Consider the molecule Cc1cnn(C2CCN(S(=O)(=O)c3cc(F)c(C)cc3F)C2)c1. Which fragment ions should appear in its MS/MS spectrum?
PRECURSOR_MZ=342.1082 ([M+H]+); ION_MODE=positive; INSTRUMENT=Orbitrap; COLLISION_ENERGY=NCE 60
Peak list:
<peaks>
44.0493, int 21;
55.0542, int 2;
68.0493, int 18;
69.0571, int 16;
70.0650, int 2;
83.0601, int 25;
95.0607, int 2;
97.0451, int 2;
101.0196, int 5;
107.0289, int 5;
115.0352, int 17;
127.0352, int 100;
143.0303, int 37;
155.0414, int 33;
161.0409, int 5;
190.9975, int 17
</peaks>
